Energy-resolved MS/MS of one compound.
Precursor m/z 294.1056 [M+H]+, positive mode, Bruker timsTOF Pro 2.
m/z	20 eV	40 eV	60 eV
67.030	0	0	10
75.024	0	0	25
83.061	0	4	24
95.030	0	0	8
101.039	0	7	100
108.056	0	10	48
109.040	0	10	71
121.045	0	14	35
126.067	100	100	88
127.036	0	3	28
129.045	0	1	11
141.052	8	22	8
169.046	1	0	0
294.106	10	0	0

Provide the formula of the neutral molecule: C14H13F2N3O2. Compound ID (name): 3-(2,5-difluorophenyl)-N-(6-methyl-2-oxo-1,2-dihydropyrimidin-4-yl)propanamide. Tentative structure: Cc1cc(NC(=O)CCc2cc(F)ccc2F)nc(=O)[nH]1.
